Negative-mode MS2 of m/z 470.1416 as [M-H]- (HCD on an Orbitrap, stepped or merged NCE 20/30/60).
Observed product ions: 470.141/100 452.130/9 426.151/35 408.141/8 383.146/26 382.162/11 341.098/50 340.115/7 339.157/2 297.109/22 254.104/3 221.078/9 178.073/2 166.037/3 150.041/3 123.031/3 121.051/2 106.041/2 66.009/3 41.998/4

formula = C20H21N7O7
smiles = Nc1nc(=O)c2c([nH]1)NCC1CN(c3ccc(C(=O)NC(CCC(=O)O)C(=O)O)cc3)C(=O)N21
